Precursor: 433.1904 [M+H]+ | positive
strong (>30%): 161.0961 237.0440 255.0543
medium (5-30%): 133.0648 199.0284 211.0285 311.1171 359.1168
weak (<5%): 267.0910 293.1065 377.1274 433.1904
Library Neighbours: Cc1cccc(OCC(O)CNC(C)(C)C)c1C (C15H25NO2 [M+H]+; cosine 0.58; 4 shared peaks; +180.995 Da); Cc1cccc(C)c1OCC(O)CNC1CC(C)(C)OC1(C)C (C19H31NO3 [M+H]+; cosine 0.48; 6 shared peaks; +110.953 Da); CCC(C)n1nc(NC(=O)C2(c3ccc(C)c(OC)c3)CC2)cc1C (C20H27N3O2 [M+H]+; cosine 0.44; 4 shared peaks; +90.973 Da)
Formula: C21H28N4O4S
Rdbe: 10
Groups: alcohol, thioether, benzene ring, imidazole, pyrimidine
Smiles: CCc1ccc(OCC(O)Cn2c(SC(C)CC)nc3c2c(=O)[nH]c(=O)n3C)cc1
Name: 8-butan-2-ylsulfanyl-7-[3-(4-ethylphenoxy)-2-hydroxypropyl]-3-methylpurine-2,6-dione
Instrument: Orbitrap ID-X
Collision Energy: NCE 30%
